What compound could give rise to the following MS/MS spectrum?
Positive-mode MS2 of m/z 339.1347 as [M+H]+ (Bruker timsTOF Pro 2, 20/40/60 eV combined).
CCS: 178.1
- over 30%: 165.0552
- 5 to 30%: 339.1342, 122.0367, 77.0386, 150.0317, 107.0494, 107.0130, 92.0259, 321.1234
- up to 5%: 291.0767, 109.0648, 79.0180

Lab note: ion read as [M+H]+, so M = 339.1347 - 1.0073 = 338.1274 Da.
Exam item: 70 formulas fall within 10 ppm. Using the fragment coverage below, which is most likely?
C12H18N8O2S +0.2 ppm, 100%
C19H18N2O4 +2.3 ppm, 97%
C15H22F3O3P +4.6 ppm, 100%
Rather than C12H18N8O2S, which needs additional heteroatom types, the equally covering C19H18N2O4 is selected (+2.3 ppm, RDBE 12).
Sub-formulas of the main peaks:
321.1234 C19H17N2O3+, loss of water (H2O)
291.0767 C17H11N2O3+, loss of C2H8O
165.0552 C9H9O3+, loss of C10H10N2O
122.0367 C7H6O2+, loss of C12H13N2O2
109.0648 C7H9O+, loss of C12H10N2O3
107.0494 C7H7O+, loss of C12H12N2O3
92.0259 C6H4O+, loss of C13H15N2O3
77.0386 C6H5+, loss of C13H14N2O4; phenyl
Q: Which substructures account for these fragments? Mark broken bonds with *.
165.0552 *C(=O)c1cc(OC)ccc1OC
Structure: COc1ccc(OC)c(C(=O)Nc2cccc3c(OC)ccnc23)c1 (C19H18N2O4).
